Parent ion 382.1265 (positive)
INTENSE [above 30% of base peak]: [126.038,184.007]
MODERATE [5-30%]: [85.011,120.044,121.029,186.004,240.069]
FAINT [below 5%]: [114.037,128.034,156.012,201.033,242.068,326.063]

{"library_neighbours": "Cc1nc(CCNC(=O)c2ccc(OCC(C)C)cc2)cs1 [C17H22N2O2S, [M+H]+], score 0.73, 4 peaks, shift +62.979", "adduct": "[M+H]+", "candidate_formulas": "C13H26ClF2NO5S (+1.0 ppm), C13H24Cl2F3N3O2 (-1.4 ppm), C17H23N3O3S2 (+3.0 ppm); 120 CHNOPSFCl formulas within 10 ppm", "formula": "C17H23N3O3S2", "fragments": "240.069 C11H14NO3S+; 184.007 C7H6NO3S+; 126.038 C6H8NS+; 120.044 C7H6NO+", "rdbe": "8", "groups": "amide; sulfonamide; benzene ring; thiazole", "smiles": "Cc1nc(CCNC(=O)c2ccc(S(=O)(=O)NC(C)(C)C)cc2)cs1", "instrument": "Bruker timsTOF Pro 2", "collision_energy": "40 eV", "ccs": "200.8"}
